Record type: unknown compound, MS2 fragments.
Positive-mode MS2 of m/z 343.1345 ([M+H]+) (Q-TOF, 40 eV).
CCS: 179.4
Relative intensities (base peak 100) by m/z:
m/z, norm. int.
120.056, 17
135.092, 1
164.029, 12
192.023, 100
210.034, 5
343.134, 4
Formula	C16H18N6OS
Smiles	Cn1cc(-c2nc(C(=O)N3CCC(c4ncc[nH]4)CC3)cs2)cn1
Name	4-(1H-imidazol-2-yl)-1-[2-(1-methyl-1H-pyrazol-4-yl)-1,3-thiazole-4-carbonyl]piperidine
